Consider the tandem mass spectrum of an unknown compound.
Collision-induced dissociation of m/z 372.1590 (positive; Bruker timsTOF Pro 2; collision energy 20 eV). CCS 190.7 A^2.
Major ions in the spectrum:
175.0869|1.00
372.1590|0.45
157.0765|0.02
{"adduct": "[M+H]+", "formula": "C19H22ClN5O", "groups": "amide, pyridine, piperazine, pyrrolidine, aryl chloride", "smiles": "O=C(c1cccnc1N1CCCC1)N1CCN(c2ccncc2Cl)CC1", "name": "1-(3-chloropyridin-4-yl)-4-[2-(pyrrolidin-1-yl)pyridine-3-carbonyl]piperazine"}
